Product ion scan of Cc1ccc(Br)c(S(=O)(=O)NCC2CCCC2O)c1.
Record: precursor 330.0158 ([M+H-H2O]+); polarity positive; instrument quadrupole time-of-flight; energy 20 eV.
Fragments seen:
s 30-100%: 232.926 [C7H6BrO2S+], 261.951, 261.957, 330.018 [C13H17BrNO2S+] | m 5-30%: 79.054 [C6H7+], 81.071 [C6H9+], 96.079, 168.965 [C7H6Br+], 249.954 [C7H9BrNO2S+]
